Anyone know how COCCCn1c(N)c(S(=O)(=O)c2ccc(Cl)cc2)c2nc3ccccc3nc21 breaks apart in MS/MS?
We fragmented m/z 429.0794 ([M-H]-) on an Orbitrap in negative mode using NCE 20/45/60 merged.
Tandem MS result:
low, 0-5%: 126.9949; 291.0434. mid, 5-30%: 182.0588; 293.0589; 111.0000 [C6H4Cl-]. high, 30-100%: 174.9616; 357.0207 [C16H10ClN4O2S-]; 429.0795 [C20H18ClN4O3S-].
